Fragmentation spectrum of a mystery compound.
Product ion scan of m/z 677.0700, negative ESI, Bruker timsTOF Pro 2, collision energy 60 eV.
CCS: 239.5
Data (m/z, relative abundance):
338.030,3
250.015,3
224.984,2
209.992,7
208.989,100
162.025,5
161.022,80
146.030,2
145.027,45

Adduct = [2M-H]-
Neutral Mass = 339.0388
Precursor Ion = C24H23F6N2O10S2-
Fragments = 145.027 C7H4F3-
Formula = C12H12F3NO5S
Rdbe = 6
Groups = carboxylic acid, sulfonamide, benzene ring, morpholine, trifluoromethyl
Smiles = O=C(O)C1COCCN1S(=O)(=O)c1ccc(C(F)(F)F)cc1
